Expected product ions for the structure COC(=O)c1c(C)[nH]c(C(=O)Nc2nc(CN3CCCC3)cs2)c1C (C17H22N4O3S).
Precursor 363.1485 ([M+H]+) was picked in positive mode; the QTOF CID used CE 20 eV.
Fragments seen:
**+++ (above 30% of base peak)** 184.091, 363.149
**++ (5-30%)** 180.066, 210.070, 292.075
**+ (below 5%)** 113.017, 186.087
CCS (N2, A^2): 195.9
